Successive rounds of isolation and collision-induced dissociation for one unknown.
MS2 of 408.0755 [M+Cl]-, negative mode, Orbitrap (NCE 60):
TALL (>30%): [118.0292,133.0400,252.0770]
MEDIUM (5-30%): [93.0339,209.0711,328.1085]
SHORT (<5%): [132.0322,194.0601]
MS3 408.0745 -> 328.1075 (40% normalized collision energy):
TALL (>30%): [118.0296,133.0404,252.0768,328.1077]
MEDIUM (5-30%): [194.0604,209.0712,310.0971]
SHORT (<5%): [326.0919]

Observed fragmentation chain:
C21H15ClN3O4- -(CHClO2)-> C20H14N3O2-
Question: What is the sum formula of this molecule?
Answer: C21H15N3O4
Question: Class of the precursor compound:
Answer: Triazoles
Question: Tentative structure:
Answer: O=C(O)c1ccc(-n2nc(-c3ccccc3O)nc2-c2ccccc2O)cc1
Question: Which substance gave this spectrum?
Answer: Deferasirox
